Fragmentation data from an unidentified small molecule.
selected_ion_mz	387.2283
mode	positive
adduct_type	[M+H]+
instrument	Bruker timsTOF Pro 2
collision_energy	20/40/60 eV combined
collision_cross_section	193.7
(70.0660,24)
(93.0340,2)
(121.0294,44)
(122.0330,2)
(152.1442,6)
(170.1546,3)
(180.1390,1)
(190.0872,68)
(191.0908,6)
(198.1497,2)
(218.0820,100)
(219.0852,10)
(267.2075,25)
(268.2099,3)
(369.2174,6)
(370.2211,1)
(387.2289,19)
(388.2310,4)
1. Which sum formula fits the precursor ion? C22H31N2O4+
2. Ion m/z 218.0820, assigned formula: C12H12NO3+
3. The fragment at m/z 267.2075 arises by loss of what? C7H4O2
4. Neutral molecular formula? C22H30N2O4
5. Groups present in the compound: amide; phenol; benzene ring; morpholine; pyrrolidine
6. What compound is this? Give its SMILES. CC1(C)CN(C(=O)C2CCCN2C(=O)c2ccccc2O)CC2(CCCC2)O1
